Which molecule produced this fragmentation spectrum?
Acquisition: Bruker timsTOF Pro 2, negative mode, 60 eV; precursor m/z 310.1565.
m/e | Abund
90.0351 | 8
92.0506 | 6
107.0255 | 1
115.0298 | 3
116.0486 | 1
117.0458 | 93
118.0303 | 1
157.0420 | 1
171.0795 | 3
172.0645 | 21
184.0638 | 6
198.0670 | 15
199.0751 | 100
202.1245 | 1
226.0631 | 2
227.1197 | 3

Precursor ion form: [M-H]-
Mass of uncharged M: 311.1634
What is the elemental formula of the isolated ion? C18H20N3O2-
Major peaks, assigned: 198.0670 C11H8N3O-; 172.0645 C10H8N2O-; 90.0351 C6H4N-
The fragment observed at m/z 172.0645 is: C10H8N2O-
The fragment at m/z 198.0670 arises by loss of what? C7H12O
Molecular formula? C18H21N3O2
Degrees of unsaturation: 10
Substructure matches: amide; benzene ring; pyrimidine
Tentative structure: Cc1cc(=O)[nH]c(-c2ccc(NC(=O)CC3CCCC3)cc2)n1
